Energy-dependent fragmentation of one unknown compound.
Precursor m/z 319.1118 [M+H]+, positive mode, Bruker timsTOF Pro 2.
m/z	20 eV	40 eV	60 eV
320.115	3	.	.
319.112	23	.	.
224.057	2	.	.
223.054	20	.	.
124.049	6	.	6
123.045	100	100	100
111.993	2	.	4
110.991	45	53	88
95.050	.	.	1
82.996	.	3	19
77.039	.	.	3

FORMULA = C16H18N2O3S
SMILES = Cc1cc(C)c(C(=O)N2CCN(C(=O)c3ccsc3)CC2)o1
